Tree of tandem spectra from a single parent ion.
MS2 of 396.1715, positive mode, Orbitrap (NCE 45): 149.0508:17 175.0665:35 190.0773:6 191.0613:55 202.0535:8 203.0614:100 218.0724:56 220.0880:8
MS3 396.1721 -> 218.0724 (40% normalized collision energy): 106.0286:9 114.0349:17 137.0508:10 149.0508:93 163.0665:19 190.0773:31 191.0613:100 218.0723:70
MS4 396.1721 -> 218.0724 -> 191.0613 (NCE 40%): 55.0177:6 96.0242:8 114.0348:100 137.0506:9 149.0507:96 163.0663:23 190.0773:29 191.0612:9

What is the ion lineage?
C22H23FN3O3+ -(C11H14O2)-> C11H9FN3O+ -(CHN)-> C10H8FN2O+
{"adduct": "[M+H]+", "formula": "C22H22FN3O3", "smiles": "CC(C)c1ccc(OCC(=O)N2CCc3nc4ccc(F)cn4c(=O)c3C2)cc1"}
